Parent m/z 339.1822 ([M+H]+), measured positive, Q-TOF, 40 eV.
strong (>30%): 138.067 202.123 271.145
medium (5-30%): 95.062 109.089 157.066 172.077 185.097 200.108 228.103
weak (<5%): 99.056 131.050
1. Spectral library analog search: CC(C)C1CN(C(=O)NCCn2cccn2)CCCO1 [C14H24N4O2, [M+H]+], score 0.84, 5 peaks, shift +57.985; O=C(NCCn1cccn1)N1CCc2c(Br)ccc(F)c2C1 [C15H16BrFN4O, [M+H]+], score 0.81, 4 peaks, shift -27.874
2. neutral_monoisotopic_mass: 338.1743
3. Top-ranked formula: C19H22N4O2
4. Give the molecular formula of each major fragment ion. 271.145 C16H19N2O2+; 228.103 C14H14NO2+; 202.123 C13H16NO+; 200.108 C13H14NO+; 172.077 C11H10NO+; 157.066 C11H9O+; 138.067 C6H8N3O+; 95.062 C5H7N2+
5. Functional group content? urea; benzene ring; piperidine; pyrazole
6. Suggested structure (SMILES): O=C(NCCn1cccn1)N1CCCC2(C=Cc3ccccc3O2)C1
7. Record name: N-[2-(1H-pyrazol-1-yl)ethyl]spiro[chromene-2,3'-piperidine]-1'-carboxamide
